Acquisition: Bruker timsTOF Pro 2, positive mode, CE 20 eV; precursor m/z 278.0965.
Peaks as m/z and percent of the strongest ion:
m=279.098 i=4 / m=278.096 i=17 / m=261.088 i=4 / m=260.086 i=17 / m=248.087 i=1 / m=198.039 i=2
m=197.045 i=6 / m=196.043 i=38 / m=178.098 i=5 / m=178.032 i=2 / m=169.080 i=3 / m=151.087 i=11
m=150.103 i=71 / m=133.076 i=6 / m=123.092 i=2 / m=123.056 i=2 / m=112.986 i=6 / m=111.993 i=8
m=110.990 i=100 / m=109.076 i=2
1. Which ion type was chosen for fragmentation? [M+H]+
2. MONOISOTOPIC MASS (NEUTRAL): 277.0885
3. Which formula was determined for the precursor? C13H16N3O2S+
4. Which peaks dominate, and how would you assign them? 260.086 C13H14N3OS+, 196.043 C9H10NO2S+, 178.098 C9H12N3O+, 151.087 C8H11N2O+, 150.103 C8H12N3+, 133.076 C8H9N2+, 110.990 C5H3OS+
5. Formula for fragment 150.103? C8H12N3+
6. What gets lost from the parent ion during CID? H2O (water) to 260.086
7. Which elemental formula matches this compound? C13H15N3O2S
8. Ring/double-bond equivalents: 8
9. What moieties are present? amide; thiophene; pyrazole
10. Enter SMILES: Cn1cc(C2OCCC2NC(=O)c2ccsc2)cn1
